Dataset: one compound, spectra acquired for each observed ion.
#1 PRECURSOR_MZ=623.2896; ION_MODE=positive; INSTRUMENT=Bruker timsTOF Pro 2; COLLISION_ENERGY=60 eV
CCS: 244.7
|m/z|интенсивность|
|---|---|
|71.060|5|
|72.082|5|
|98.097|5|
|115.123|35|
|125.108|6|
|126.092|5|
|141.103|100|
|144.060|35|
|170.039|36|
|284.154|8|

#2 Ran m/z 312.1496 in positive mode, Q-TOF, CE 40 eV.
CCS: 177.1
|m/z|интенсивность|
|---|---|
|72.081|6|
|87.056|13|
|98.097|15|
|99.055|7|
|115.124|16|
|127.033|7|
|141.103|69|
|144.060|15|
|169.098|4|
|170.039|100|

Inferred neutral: 311.1412 from 623.2896 as [2M+H]+, 311.1423 from 312.1496 as [M+H]+
{"formula": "C13H21N5O2S", "fragments": "from the [2M+H]+ precursor, 284.154 C12H22N5OS+, 170.039 C6H8N3OS+, 144.060 C5H10N3S+, 141.103 C7H13N2O+, 115.123 C6H15N2+", "smiles": "CC(C)c1nnc(NC(=O)N2CCNC(=O)C2C(C)C)s1"}
